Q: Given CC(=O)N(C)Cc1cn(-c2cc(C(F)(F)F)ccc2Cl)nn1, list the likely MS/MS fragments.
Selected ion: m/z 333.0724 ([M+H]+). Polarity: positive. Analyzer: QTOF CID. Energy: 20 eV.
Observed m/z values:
333.073 260 C13H13ClF3N4O+
305.067 150
291.063 999 C11H11ClF3N4+
263.056 721
232.014 667
228.086 178
227.080 248
186.053 81
74.060 137 C3H8NO+
CCS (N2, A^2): 170.9
